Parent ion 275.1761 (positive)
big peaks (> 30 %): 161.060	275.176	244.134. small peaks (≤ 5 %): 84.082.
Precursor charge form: [M+H]+
Candidate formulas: C13H23FN2O3 (-1.6 ppm), C16H22N2O2 (+2.5 ppm), C14H27O3P (-3.5 ppm), C11H23ClN6 (+5.7 ppm), C11H22F4N2O (+7.3 ppm); 9 CHNOPSFCl formulas within 10 ppm
Molecular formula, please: C16H22N2O2
Looking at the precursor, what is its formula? C16H23N2O2+
SMILES: C1CC(NC)CN(C(=O)c2cccc3c2CCOC3)C1
Instrument: Bruker timsTOF Pro 2
Energy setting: 20 eV
CCS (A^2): 168.0
